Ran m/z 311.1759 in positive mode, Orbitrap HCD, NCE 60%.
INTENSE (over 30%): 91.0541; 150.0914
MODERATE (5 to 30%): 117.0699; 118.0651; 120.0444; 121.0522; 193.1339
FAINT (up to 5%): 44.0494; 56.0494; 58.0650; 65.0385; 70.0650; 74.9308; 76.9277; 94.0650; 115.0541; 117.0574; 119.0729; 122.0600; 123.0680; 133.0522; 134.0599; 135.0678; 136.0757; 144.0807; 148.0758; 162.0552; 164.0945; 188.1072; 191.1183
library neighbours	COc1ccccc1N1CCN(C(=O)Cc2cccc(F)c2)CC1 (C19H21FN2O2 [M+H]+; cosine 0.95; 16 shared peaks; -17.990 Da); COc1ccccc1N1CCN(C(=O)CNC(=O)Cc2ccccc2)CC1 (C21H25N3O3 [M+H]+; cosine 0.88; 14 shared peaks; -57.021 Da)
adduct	[M+H]+
formula	C19H22N2O2
fragments	150.0914 C9H12NO+, 120.0444 C7H6NO+, 91.0541 C7H7+
rdbe	10
name	PTGR2-IN-1
smiles	COc1ccccc1N1CCN(C(=O)Cc2ccccc2)CC1
